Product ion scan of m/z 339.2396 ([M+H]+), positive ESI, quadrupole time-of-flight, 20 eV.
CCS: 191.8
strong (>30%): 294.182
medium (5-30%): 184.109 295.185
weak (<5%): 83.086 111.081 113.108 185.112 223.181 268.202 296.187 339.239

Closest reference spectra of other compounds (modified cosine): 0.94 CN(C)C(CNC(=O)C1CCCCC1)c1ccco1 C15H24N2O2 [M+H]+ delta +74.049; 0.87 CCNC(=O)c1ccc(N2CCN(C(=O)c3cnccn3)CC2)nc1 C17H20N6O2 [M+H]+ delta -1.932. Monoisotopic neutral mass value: 338.2318. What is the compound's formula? C17H30N4O3. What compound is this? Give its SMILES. CCNC(=O)NC(=O)C(C)N1CCN(C(=O)C2CCCCC2)CC1. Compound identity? 1-[2-(4-cyclohexanecarbonylpiperazin-1-yl)propanoyl]-3-ethylurea.
